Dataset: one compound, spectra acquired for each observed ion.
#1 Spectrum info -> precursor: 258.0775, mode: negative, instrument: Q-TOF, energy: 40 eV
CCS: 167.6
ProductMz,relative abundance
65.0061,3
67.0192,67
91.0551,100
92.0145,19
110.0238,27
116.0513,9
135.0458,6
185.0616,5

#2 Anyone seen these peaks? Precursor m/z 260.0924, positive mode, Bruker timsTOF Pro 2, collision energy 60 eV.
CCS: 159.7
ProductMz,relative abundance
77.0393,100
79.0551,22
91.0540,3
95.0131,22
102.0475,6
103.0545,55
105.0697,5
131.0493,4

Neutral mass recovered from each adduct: 259.0848 from 258.0775 as [M-H]-, 259.0851 from 260.0924 as [M+H]+.
Formula	C14H13NO4
Fragments	from the [M-H]- precursor, 116.0513 C8H6N-; 110.0238 C5H4NO2-; 92.0145 C5H2NO-; 91.0551 C7H7-; 67.0192 C4H3O-
Name	4-{2-[(furan-3-yl)formamido]ethyl}benzoic acid
Smiles	O=C(O)c1ccc(CCNC(=O)c2ccoc2)cc1
